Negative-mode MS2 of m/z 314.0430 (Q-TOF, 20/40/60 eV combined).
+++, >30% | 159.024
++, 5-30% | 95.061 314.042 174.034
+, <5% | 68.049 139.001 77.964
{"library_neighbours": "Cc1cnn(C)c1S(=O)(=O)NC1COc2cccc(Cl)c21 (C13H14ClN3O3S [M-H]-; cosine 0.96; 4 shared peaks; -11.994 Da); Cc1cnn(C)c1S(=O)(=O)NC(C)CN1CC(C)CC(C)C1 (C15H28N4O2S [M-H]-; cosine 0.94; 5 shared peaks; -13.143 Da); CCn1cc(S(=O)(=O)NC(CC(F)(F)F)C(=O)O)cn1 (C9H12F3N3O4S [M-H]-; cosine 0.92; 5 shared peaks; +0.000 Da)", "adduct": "[M-H]-", "candidate_formulas": "C9H12F3N3O4S (+0.7 ppm), C12H11F2N3O3S (+4.3 ppm), C9H16Cl2FN5S (+4.8 ppm); 73 CHNOPSFCl formulas within 10 ppm", "formula": "C9H12F3N3O4S", "smiles": "Cc1cnn(C)c1S(=O)(=O)NC(CC(F)(F)F)C(=O)O", "name": "2-(1,4-dimethyl-1H-pyrazole-5-sulfonamido)-4,4,4-trifluorobutanoic acid"}
